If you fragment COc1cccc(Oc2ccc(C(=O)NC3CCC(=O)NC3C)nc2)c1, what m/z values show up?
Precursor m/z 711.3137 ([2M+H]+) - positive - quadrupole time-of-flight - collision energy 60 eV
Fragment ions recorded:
112.076 / 13 (C6H10NO+) | 192.135 / 12 | 208.172 / 13 | 228.066 / 13 (C13H10NO3+) | 338.149 / 100 (C19H20N3O3+)
CCS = 255.8
